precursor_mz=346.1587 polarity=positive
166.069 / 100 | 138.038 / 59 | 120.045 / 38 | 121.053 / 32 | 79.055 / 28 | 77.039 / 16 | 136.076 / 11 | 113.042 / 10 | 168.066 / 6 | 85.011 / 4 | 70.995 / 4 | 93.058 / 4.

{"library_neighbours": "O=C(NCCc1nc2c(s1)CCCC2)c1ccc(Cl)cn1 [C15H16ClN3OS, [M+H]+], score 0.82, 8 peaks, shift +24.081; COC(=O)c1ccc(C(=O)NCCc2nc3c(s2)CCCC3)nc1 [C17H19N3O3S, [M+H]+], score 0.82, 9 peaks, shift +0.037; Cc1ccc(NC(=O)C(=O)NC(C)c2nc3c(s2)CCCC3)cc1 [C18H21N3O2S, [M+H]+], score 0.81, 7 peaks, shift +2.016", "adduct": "[M+H]+", "formula": "C18H23N3O2S", "precursor_ion": "C18H24N3O2S+", "fragments": "166.069 C9H12NS+; 138.038 C7H8NS+; 136.076 C8H10NO+; 121.053 C7H7NO+; 120.045 C7H6NO+; 93.058 C6H7N+; 79.055 C6H7+; 77.039 C6H5+", "diagnostic_ions": "77.039 = phenyl", "smiles": "COc1ccccc1NCC(=O)NC(C)c1nc2c(s1)CCCC2", "instrument": "Bruker timsTOF Pro 2", "collision_energy": "60 eV", "ccs": "184.1"}
